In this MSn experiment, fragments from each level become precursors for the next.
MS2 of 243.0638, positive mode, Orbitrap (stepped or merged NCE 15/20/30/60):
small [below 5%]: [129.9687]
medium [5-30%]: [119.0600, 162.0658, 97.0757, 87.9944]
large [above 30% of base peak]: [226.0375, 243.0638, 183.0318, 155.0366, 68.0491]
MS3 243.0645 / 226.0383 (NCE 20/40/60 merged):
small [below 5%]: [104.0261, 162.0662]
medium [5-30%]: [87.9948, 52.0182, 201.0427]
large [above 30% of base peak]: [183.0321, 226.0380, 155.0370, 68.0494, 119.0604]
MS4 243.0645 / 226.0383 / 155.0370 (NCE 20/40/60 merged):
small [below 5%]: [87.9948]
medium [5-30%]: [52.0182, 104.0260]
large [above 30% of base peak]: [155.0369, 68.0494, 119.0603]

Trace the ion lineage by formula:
C9H12ClN4O2+, minus H3N gives C9H9ClN3O2+
1. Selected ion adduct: [M+H]+
2. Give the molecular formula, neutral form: C9H11ClN4O2
3. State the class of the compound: Diazines / Pyrimidines and pyrimidine derivatives
4. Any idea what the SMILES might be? N=C1CCCN1Cc1nc(O)nc(O)c1Cl
5. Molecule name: Tipiracil
